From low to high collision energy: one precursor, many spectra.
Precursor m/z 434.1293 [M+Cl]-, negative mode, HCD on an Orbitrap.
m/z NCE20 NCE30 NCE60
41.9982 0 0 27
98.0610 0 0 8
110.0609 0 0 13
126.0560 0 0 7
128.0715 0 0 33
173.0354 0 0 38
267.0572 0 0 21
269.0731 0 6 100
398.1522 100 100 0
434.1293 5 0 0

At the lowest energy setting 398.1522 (C21H21FN3O4-) is the base peak; at the highest, 269.0731 (C15H10FN2O2-) is.
Question: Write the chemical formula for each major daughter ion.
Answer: 398.1522 C21H21FN3O4-, 269.0731 C15H10FN2O2-, 173.0354 C9H5N2O2-, 128.0715 C6H10NO2-, 110.0609 C6H8NO-, 41.9982 CNO-
Question: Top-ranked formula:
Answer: C21H22FN3O4
Question: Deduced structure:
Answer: NC(=O)C1(CNC(=O)c2cccc(NC(=O)c3ccc(F)cc3)c2)CCOCC1
